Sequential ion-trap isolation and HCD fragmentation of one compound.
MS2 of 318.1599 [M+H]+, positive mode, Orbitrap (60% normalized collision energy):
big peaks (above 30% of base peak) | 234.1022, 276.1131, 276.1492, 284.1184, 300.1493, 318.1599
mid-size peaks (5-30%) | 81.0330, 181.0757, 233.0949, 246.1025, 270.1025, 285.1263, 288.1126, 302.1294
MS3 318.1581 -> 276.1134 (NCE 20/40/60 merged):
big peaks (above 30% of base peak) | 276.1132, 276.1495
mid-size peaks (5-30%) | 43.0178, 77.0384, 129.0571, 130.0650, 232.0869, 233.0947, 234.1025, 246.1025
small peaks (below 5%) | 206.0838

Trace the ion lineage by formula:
C20H20N3O+ -(C3H6)-> C17H14N3O+
Q: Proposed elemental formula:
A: C20H19N3O
Q: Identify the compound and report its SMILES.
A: CC1(C)CC(=O)c2c(nn(-c3ccccc3)c2-c2cccnc2)C1
Q: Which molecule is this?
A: 6,6-dimethyl-2-phenyl-3-(3-pyridinyl)-2,5,6,7-tetrahydro-4H-indazol-4-one
